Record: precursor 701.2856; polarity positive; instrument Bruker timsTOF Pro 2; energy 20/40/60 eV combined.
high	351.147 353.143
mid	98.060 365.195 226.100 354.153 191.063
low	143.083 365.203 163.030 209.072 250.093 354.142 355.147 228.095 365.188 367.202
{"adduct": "[2M+H]+", "formula": "C18H23ClN2O3", "fragments": "351.147 C18H24ClN2O3+, 226.100 C12H17ClNO+, 191.063 C12H12Cl+, 143.083 C6H11N2O2+, 98.060 C5H8NO+", "groups": "amide, lactam, benzene ring, aryl chloride", "smiles": "O=C1CCCC(C(=O)NCC2(c3ccc(Cl)cc3)CCOCC2)N1"}
